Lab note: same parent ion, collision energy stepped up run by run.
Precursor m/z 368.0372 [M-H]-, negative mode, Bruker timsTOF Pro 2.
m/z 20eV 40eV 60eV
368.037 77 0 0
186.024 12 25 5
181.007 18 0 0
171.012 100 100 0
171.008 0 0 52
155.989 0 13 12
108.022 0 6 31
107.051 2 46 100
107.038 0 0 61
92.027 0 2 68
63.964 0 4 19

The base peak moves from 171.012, C7H7O3S-, at the lowest energy to 107.051, C7H7O-, at the highest.
{"fragments": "186.024 C7H8NO3S-, 181.007 C9H6ClO2-, 171.012 C7H7O3S-, 107.051 C7H7O-, 63.964 O2S-", "formula": "C16H16ClNO5S", "smiles": "COc1ccc(S(=O)(=O)NC(Cc2ccc(Cl)cc2)C(=O)O)cc1", "name": "3-(4-chlorophenyl)-2-(4-methoxybenzenesulfonamido)propanoic acid"}
